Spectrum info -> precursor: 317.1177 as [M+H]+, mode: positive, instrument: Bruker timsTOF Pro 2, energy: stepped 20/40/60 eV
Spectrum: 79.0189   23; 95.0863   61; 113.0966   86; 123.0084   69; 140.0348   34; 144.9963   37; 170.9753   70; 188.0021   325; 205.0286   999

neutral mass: 316.1093
formula: C13H20N2O5S
precursor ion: C13H21N2O5S+
name: N-(4-ethyloxan-4-yl)-5-methyl-4-sulfamoylfuran-2-carboxamide
smiles: CCC1(NC(=O)c2cc(S(N)(=O)=O)c(C)o2)CCOCC1
